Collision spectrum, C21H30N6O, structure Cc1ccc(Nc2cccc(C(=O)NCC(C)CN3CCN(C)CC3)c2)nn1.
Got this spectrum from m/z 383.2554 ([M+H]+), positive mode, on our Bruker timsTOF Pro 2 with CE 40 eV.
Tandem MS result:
Dominant [above 30% of base peak] | 212.082 [C12H10N3O+] 283.156 [C16H19N4O+]
Intermediate [5-30%] | 184.088 [C11H10N3+] 211.099 [C12H11N4+] 241.110 [C13H13N4O+]
Minor [below 5%] | 383.256 [C21H31N6O+]
